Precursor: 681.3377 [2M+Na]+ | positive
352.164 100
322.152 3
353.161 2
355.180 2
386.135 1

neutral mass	329.1739
formula	C18H23N3O3
fragments	352.164 C18H23N3NaO3+
instrument	Bruker timsTOF Pro 2
collision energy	60 eV
ccs	259.6
